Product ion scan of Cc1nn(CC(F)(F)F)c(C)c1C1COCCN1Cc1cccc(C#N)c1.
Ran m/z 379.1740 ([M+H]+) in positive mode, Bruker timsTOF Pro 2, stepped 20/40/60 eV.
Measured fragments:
ABUNDANT (above 30% of base peak) at m/z 116.0503 159.0926 205.0954 [C9H12F3N2+] 221.0908 [C9H12F3N2O+] 379.1759 [C19H22F3N4O+].
LESS ABUNDANT (5-30%) at m/z 89.0393 179.0797 [C7H10F3N2+].
LOW ABUNDANCE (below 5%) at m/z 109.0766 124.0375 130.0659 191.0802 [C8H10F3N2+] 220.0827 [C9H11F3N2O+].
Collision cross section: 186.0
